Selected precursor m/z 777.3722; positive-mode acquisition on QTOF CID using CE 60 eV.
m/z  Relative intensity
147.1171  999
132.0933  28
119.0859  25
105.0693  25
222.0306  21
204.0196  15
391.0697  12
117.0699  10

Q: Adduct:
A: [2M+H]+
Q: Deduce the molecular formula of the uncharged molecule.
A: C21H28N2O3S
Q: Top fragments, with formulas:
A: 147.1171 C11H15+
Q: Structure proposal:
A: Cc1ccc(S(C)(=O)=O)cc1NC(=O)CNCc1ccc(C(C)(C)C)cc1
